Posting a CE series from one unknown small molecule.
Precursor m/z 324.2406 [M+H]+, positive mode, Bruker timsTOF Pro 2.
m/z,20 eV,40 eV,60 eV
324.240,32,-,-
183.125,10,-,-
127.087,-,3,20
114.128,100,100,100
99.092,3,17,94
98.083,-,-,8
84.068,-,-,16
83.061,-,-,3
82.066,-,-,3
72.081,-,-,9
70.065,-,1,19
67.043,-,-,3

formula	C16H29N5O2
name	4,4-dimethyl-1-{4-[(3-methyl-1,2,4-oxadiazol-5-yl)methyl]piperazin-1-yl}-2-(methylamino)pentan-1-one
smiles	n1oc(CN2CCN(C(=O)C(CC(C)(C)C)NC)CC2)nc1C
